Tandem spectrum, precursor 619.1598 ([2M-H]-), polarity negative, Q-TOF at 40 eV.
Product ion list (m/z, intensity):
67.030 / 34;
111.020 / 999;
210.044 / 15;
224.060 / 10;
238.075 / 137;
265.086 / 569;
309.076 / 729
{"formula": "C13H15ClN4O3", "name": "1-{2-[(4-chloro-1-ethyl-1H-pyrrol-2-yl)formamido]ethyl}-1H-imidazole-4-carboxylic acid", "smiles": "C(=O)(NCCn1cnc(C(=O)O)c1)c1cc(Cl)cn1CC"}
